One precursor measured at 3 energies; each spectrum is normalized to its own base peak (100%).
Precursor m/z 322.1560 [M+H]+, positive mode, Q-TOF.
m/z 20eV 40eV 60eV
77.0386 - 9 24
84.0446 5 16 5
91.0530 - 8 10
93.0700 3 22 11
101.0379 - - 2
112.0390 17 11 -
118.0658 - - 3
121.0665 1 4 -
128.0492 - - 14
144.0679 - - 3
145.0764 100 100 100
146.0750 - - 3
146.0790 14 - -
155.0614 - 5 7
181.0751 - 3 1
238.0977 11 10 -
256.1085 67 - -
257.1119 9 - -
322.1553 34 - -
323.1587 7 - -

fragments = 256.1085 C14H14N3O2+; 238.0977 C14H12N3O+; 145.0764 C9H9N2+; 128.0492 C9H6N+; 112.0390 C5H6NO2+; 93.0700 C7H9+; 91.0530 C7H7+; 84.0446 C4H6NO+
formula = C19H19N3O2
smiles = O=C(CNC(=O)C1CC2C=CC1C2)Nc1cccc2cccnc12
name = 2-({bicyclo[2.2.1]hept-5-en-2-yl}formamido)-N-(quinolin-8-yl)acetamide
